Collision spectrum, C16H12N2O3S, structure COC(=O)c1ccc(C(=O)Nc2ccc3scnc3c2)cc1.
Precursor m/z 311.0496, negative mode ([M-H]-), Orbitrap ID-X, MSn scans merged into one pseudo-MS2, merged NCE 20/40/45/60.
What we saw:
41.9982 ... 9
57.9755 ... 7
115.0301 ... 12
120.0211 ... 8
121.0291 ... 35
147.0021 ... 7
149.0177 ... 31
174.9968 ... 68
311.0494 ... 100
